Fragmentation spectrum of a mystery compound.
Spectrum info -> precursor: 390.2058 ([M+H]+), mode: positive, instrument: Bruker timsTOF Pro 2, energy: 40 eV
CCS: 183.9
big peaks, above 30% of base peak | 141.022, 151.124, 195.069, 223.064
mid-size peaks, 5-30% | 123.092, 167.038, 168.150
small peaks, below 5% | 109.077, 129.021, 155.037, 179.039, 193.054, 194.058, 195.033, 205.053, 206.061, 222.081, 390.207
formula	C20H28ClN5O
groups	amide; aniline nitrogen; pyridine; piperidine; pyrazole; aryl chloride
smiles	Cc1nn(C)c(C)c1CC(C)NC(=O)C1CCN(c2ccc(Cl)cn2)CC1
name	1-(5-chloropyridin-2-yl)-N-[1-(1,3,5-trimethyl-1H-pyrazol-4-yl)propan-2-yl]piperidine-4-carboxamide
